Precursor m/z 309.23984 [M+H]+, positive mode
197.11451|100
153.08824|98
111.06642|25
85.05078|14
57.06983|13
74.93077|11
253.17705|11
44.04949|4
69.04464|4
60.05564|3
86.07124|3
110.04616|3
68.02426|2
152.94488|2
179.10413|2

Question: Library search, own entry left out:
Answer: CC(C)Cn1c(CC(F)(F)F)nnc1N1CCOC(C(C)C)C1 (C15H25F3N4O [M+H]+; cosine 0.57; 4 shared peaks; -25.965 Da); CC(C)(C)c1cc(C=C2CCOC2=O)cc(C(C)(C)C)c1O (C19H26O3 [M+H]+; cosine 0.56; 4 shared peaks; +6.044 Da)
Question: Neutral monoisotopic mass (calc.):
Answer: 308.2325
Question: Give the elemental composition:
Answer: C15H28N6O
Question: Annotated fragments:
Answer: 253.17705 C11H21N6O+, 197.11451 C7H13N6O+, 57.06983 C4H9+, 44.04949 C2H6N+
Question: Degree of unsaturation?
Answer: 5
Question: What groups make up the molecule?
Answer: morpholine
Question: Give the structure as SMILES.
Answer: CCC(C)Nc1nc(NC(C)(C)C)nc(N2CCOCC2)n1
Question: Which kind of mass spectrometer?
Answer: Orbitrap ID-X
Question: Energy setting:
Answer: 60% (normalized)
